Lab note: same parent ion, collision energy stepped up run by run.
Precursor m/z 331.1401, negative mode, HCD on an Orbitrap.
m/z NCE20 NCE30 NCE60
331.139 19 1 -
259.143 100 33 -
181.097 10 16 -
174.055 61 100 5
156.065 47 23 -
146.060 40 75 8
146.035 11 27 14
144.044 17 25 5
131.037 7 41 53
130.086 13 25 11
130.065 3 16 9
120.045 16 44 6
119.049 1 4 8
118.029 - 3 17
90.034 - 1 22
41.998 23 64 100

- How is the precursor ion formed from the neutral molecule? [M-H]-
- Candidate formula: C16H20N4O4
- Enter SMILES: CCC(C)C(NC(=O)C(C)n1nnc2ccccc2c1=O)C(=O)O
- Give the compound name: EiM07-17605
